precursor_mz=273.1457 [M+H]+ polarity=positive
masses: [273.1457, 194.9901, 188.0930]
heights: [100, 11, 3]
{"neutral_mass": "272.1386", "formula": "C13H16N6O", "rdbe": "9", "groups": "lactam; pyrrolidine; imidazole; pyrimidine", "smiles": "O=C1CCCN1C1CCN(c2ncnc3nc[nH]c23)C1", "instrument": "Orbitrap ID-X", "collision_energy": "20% (normalized)"}
